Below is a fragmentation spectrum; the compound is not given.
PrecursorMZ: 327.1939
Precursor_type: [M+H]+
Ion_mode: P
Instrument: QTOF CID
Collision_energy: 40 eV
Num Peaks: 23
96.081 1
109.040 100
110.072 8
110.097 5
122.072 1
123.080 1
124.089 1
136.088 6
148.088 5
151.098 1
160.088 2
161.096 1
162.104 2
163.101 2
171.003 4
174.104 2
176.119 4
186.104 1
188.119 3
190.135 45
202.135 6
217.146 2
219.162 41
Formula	C17H22N6O
Groups	amide; pyrrolidine; pyrazole
Smiles	Cc1cc(C(=O)N2CC(c3nc(C4CC4)n[nH]3)C(C3CC3)C2)[nH]n1
